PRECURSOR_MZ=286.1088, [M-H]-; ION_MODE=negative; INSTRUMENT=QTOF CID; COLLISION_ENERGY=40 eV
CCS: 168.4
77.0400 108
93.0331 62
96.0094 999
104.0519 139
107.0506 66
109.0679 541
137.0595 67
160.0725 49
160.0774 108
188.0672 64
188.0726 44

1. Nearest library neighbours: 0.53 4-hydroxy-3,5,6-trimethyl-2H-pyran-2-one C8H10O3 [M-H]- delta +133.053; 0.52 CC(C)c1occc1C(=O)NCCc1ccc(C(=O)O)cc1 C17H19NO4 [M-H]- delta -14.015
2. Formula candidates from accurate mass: C16H17NO4 (+1.1 ppm), C11H20F3NO2S (-2.1 ppm), C11H18ClN5O2 (+4.1 ppm), C7H22N5O3PS (-7.0 ppm); 31 CHNOPSFCl formulas within 10 ppm
3. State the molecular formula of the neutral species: C16H17NO4
4. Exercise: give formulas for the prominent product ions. 160.0774 C10H10NO-, 109.0679 C7H9O-, 104.0519 C7H6N-
5. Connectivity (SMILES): c1cc(CCC(=O)NCc2cccc(C(=O)O)c2)oc1C
6. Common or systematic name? 3-{[3-(5-methylfuran-2-yl)propanamido]methyl}benzoic acid
